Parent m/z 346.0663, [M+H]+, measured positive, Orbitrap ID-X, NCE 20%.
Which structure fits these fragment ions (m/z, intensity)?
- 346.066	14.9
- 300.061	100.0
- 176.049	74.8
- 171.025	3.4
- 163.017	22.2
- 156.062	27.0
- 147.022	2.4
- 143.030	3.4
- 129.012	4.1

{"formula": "C13H13F2N3O4S", "groups": "carboxylic acid, sulfonamide, benzene ring, imidazole, aryl fluoride", "smiles": "Fc1cccc(F)c1C(C(=O)O)N(C)S(=O)(=O)c1cn(C)cn1"}
